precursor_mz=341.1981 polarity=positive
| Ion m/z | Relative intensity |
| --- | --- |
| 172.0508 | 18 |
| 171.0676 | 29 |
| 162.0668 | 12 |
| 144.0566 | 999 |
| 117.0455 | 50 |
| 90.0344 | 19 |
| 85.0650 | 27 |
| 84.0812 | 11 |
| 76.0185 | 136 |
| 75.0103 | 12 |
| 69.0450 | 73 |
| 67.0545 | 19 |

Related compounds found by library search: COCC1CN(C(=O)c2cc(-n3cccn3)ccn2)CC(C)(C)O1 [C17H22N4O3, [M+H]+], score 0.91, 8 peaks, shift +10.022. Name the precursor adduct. [M+H]+. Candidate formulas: C13H30Cl2N6 (-0.2 ppm), C17H29N2O3P (-2.2 ppm), C19H24N4O2 (+2.6 ppm); 37 CHNOPSFCl formulas within 10 ppm. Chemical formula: C19H24N4O2. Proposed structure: O=C(c1cc(-n2cccn2)ccn1)N(CC1CCCO1)C1CCCC1. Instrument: Bruker timsTOF Pro 2. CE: 60 eV. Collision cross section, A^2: 183.9.
